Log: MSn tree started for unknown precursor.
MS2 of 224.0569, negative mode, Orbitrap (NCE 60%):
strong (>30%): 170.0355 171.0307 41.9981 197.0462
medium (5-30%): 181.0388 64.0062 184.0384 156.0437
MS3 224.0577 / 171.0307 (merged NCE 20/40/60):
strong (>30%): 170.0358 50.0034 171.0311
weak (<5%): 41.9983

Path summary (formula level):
C11H6N5O-, minus C3H3N gives C8H3N4O-
What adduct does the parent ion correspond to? [M-H]-
Formula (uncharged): C11H7N5O
What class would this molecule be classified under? Organoheterocyclic compounds > Pyridines and derivatives > Pyrazolylpyridines
Which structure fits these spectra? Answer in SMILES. Cc1nn2c([nH]c(=O)c3cccnc32)c1C#N
Identify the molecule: KDM4D-IN-1
